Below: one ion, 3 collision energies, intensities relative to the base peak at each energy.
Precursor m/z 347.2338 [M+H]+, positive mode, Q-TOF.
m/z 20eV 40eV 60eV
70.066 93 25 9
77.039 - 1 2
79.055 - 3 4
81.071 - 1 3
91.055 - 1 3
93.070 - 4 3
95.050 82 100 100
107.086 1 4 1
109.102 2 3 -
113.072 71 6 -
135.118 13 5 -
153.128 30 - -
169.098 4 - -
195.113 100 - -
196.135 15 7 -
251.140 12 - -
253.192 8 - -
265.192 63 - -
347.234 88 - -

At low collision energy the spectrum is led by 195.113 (C10H15N2O2+); at high energy, 95.050 (C6H7O+) takes over.
1. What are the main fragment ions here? 265.192 C15H25N2O2+, 251.140 C13H19N2O3+, 196.135 C11H18NO2+, 195.113 C10H15N2O2+, 153.128 C10H17O+, 135.118 C10H15+, 113.072 C5H9N2O+, 95.050 C6H7O+
2. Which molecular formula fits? C20H30N2O3
3. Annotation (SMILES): Cc1ccc(CN(C(=O)NC2CCOC3(CCCCC3)C2)C2CC2)o1
